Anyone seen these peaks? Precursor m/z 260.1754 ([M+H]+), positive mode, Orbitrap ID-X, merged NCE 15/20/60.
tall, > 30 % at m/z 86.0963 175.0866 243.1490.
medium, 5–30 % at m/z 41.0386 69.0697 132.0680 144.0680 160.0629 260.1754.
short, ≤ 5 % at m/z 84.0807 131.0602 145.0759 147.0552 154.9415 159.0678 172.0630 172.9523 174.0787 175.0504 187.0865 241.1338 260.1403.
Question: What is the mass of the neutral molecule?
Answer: 259.1685
Question: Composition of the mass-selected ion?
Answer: C15H22N3O+
Question: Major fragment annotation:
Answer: 243.1490 C15H19N2O+, 175.0866 C10H11N2O+, 86.0963 C5H12N+
Question: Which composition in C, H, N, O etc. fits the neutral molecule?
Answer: C15H21N3O
Question: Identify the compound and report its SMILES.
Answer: COc1cc(NC(C)CCCN)c2ncccc2c1
Question: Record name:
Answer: Primaquine
